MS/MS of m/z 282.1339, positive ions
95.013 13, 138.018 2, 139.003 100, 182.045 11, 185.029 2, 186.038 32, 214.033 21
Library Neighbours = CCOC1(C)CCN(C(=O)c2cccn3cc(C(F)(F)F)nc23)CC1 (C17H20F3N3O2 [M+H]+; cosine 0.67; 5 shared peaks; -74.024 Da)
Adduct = [M+H]+
Candidate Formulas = C14H19NO5 (+1.1 ppm), C7H16F5N5O (-3.1 ppm), C7H17ClFN9 (-4.7 ppm), C15H20FNOS (+5.9 ppm); 16 CHNOPSFCl formulas within 10 ppm
Formula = C14H19NO5
Fragments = 182.045 C8H8NO4+, 139.003 C6H3O4+, 95.013 C5H3O2+
Groups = carboxylic acid; amide; morpholine; furan
Smiles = O=C(O)c1ccc(C(=O)N2CCOCC2CC(C)C)o1
Name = 5-[3-(2-methylpropyl)morpholine-4-carbonyl]furan-2-carboxylic acid
Instrument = Bruker timsTOF Pro 2
Collision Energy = 40 eV
Ccs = 164.8
